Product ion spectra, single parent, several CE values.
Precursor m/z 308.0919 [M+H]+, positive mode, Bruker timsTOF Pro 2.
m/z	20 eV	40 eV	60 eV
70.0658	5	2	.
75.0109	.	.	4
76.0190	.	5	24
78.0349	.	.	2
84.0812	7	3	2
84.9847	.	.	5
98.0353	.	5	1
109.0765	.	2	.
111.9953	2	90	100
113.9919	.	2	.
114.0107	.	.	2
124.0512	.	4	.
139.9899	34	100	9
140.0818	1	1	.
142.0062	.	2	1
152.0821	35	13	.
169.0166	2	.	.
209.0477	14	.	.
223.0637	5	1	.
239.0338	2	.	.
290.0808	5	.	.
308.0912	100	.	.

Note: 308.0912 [C13H15ClN5O2+] is the top peak at low CE, replaced by 111.9953 [C5H3ClN+] once the energy is high.
Which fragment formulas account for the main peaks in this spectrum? 209.0477 C10H10ClN2O+, 152.0821 C7H10N3O+, 139.9899 C6H3ClNO+, 111.9953 C5H3ClN+, 76.0190 C5H2N+. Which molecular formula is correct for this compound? C13H14ClN5O2. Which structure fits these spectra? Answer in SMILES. O=C(c1cncc(Cl)c1)N1CCCCC1c1nc(=O)[nH][nH]1.
